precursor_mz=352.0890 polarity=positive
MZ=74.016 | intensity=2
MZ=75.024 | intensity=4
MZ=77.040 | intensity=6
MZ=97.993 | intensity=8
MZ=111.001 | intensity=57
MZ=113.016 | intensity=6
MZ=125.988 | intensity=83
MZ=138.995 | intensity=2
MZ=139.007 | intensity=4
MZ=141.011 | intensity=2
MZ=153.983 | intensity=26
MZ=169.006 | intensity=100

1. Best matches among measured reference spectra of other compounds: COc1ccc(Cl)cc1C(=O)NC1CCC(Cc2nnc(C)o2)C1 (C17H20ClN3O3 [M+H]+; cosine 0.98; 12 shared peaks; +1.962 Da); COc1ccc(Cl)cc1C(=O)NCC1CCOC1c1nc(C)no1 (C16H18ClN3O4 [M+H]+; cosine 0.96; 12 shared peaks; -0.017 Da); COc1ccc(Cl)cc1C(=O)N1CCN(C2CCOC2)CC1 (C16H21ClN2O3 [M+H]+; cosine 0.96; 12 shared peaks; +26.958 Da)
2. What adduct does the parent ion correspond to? [M+H]+
3. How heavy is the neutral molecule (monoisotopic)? 351.0808
4. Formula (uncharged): C16H18ClN3O2S
5. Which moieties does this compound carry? amide, methoxy, secondary amine, benzene ring, piperidine, thiazole, aryl chloride
6. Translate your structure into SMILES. O=C(Nc1ncc(C2CCNCC2)s1)c1cc(Cl)ccc1OC
7. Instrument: Bruker timsTOF Pro 2
8. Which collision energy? 60 eV
9. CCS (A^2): 197.0
